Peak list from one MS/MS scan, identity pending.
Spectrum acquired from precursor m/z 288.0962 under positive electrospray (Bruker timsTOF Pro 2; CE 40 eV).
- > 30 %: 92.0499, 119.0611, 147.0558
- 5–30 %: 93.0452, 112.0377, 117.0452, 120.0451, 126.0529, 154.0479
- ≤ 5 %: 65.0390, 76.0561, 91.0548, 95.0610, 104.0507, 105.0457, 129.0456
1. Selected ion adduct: [M+H]+
2. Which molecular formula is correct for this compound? C12H12F3N3O2
3. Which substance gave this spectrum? 2-[3-(furan-2-yl)-1H-pyrazol-1-yl]-N-methyl-N-(2,2,2-trifluoroethyl)acetamide
4. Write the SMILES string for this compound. FC(F)(F)CN(C)C(=O)Cn1ccc(-c2ccco2)n1
